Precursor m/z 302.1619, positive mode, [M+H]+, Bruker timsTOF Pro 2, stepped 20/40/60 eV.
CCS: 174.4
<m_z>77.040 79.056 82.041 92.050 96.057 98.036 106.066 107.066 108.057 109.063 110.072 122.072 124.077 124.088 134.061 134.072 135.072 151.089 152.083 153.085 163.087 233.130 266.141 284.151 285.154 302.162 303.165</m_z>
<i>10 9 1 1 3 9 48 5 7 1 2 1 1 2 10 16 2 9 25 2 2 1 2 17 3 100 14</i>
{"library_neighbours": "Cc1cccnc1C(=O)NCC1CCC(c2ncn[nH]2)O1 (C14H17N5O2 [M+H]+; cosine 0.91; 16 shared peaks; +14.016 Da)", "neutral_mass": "301.1539", "formula": "C15H19N5O2", "fragments": "284.151 C15H18N5O+; 152.083 C7H10N3O+; 151.089 C8H11N2O+; 134.072 C7H8N3+; 134.061 C8H8NO+; 106.066 C7H8N+; 98.036 C3H4N3O+; 77.040 C6H5+", "neutral_losses": "H2O (water) to 284.151", "smiles": "Cc1ccc(C(=O)NCC2CCC(c3ncn[nH]3)O2)nc1C", "name": "5,6-dimethyl-N-{[(2R,5S)-5-(1H-1,2,4-triazol-5-yl)oxolan-2-yl]methyl}pyridine-2-carboxamide"}
